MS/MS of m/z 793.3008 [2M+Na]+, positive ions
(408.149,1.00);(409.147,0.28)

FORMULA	C19H23N5O2S
INSTRUMENT	Bruker timsTOF Pro 2
COLLISION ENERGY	40 eV
CCS	279.6
